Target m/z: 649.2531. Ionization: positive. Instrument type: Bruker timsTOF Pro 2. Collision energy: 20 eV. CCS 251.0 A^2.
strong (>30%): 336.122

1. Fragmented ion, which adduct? [2M+Na]+
2. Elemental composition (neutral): C18H19NO4
3. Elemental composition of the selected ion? C36H38N2NaO8+
4. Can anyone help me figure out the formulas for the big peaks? 336.122 C18H19NNaO4+
